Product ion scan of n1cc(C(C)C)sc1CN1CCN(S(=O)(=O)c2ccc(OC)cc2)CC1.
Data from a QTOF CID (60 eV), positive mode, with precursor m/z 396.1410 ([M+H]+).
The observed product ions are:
over 30% | 77.040 79.055 97.077 107.050 113.042 123.045 171.012
5 to 30% | 68.050 70.066 82.054 83.061 85.011 92.026 97.011 98.019 121.065 126.038 135.056 140.053 269.096
